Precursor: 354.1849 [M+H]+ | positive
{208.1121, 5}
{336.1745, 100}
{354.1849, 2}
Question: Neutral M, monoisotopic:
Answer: 353.1780
Question: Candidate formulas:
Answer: C25H23NO (-1.0 ppm), C15H29F2N3S2 (+1.5 ppm), C17H25ClFN5 (-1.8 ppm); 22 CHNOPSFCl formulas within 5 ppm
Question: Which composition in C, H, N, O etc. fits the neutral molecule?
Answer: C25H23NO
Question: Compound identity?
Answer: (R)-DI-2-NAPHTHYLPROLINOL
Question: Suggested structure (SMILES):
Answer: OC(c1ccc2ccccc2c1)(c1ccc2ccccc2c1)C1CCCN1
Question: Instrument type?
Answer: Orbitrap ID-X
Question: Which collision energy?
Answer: NCE 20
